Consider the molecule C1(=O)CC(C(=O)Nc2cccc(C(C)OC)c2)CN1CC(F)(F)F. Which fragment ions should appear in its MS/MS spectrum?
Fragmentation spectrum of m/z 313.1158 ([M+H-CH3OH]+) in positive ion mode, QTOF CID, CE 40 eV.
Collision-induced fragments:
msms:
  - mz: 184.076
    intensity: 18
  - mz: 166.048
    intensity: 20
  - mz: 156.081
    intensity: 17
  - mz: 146.042
    intensity: 13
  - mz: 120.081
    intensity: 35
  - mz: 119.073
    intensity: 14
  - mz: 112.037
    intensity: 100
  - mz: 92.031
    intensity: 39
CCS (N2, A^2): 168.7
